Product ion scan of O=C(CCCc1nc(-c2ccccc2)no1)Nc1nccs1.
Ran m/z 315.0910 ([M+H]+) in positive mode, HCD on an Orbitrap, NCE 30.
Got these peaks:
S (over 30%): 101.017, 173.071, 187.086, 215.081
M (5 to 30%): 55.018, 119.060, 161.071, 197.038
